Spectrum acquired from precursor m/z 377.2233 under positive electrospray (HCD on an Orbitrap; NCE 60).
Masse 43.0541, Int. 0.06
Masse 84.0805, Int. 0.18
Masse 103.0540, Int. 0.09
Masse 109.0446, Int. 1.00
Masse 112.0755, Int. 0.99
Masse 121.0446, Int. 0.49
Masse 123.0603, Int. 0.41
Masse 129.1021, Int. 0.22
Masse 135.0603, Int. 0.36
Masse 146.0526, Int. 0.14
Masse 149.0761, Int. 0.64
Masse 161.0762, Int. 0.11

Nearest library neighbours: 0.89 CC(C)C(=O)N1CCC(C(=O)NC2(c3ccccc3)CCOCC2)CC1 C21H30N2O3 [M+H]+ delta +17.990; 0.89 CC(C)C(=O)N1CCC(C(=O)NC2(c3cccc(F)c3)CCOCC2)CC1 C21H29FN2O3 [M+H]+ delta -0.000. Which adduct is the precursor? [M+H]+. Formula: C21H29FN2O3. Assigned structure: CC(C)C(=O)N1CCC(C(=O)NC2(c3ccc(F)cc3)CCOCC2)CC1.
